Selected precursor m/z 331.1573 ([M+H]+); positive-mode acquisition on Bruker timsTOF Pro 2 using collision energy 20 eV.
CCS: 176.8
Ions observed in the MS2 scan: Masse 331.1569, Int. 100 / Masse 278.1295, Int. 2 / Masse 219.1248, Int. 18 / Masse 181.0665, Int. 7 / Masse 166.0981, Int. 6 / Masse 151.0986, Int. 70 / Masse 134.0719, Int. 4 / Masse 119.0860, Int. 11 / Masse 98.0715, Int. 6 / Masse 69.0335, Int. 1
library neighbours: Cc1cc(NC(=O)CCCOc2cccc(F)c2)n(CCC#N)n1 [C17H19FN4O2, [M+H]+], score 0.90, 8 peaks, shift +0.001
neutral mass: 330.1492
formula: C17H19FN4O2
smiles: Cc1cc(NC(=O)CCCOc2ccccc2F)n(CCC#N)n1
